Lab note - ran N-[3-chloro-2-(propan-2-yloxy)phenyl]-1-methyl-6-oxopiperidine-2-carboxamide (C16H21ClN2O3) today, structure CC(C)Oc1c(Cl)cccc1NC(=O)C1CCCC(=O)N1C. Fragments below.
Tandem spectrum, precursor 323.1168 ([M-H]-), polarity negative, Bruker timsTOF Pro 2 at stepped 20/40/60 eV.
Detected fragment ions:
m=142.007;h=51 | m=167.986;h=100 | m=281.070;h=57 | m=323.117;h=51
Ion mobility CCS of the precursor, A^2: 175.0
